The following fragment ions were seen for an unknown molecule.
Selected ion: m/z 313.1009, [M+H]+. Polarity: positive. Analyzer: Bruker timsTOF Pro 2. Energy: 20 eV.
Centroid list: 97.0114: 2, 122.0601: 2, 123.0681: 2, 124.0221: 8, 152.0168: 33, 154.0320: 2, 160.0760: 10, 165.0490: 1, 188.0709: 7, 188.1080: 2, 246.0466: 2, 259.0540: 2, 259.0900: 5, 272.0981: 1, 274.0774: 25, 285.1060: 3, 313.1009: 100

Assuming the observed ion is [M+H]+, M is 313.1009 - 1.0073 = 312.0936 Da.
Within 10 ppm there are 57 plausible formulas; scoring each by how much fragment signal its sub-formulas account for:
C8H18FN6O2PS +0.8 ppm, 100%
C17H16N2O2S +1.2 ppm, 100%
C14H17FN2O3S -2.5 ppm, 98%
C10H13FN8OS +6.1 ppm, 100%
Tied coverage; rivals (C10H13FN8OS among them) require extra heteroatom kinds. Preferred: C17H16N2O2S, +1.2 ppm, RDBE 11.
Which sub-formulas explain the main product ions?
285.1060 C16H17N2OS+, loss of carbon monoxide (CO)
274.0774 C14H14N2O2S+, loss of C3H3
259.0900 C14H15N2OS+, loss of C3H2O
188.0709 C11H10NO2+, loss of C6H7NS
160.0760 C10H10NO+, loss of C7H7NOS
152.0168 C7H6NOS+, loss of C10H11NO
124.0221 C6H6NS+, loss of C11H11NO2
Pieces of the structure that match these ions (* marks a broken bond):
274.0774 *Oc1ccc(N(C)C(=O)c2scnc2C2CC2)cc1
259.0900 *c1ccc(N(C)C(=O)c2scnc2C2CC2)cc1
188.0709 *C(=O)N(C)c1ccc(OCC#C)cc1
160.0760 *N(C)c1ccc(OCC#C)cc1
Structure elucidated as n1csc(C(=O)N(C)c2ccc(OCC#C)cc2)c1C1CC1; its formula is C17H16N2O2S.
